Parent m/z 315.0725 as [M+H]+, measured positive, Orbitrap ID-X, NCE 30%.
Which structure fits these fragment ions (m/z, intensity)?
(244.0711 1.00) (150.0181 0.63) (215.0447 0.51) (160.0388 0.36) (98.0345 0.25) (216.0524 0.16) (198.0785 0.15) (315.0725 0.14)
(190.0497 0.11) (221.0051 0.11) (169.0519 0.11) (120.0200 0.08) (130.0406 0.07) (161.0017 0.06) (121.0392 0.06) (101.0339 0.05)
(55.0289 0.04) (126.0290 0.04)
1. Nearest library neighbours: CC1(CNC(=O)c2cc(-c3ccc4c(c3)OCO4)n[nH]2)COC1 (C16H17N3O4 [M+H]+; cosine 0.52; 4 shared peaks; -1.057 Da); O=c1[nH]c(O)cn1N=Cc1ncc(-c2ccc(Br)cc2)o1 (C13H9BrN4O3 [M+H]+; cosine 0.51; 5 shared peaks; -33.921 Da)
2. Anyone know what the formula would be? C14H10N4O5
3. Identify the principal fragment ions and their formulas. 244.0711 C12H10N3O3+; 216.0524 C11H8N2O3+; 215.0447 C11H7N2O3+; 160.0388 C9H6NO2+; 98.0345 C3H4N3O+
4. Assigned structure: O=C1CN(N=Cc2ccc(-c3ccc([N+](=O)[O-])cc3)o2)C(=O)N1
5. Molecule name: dantrolene
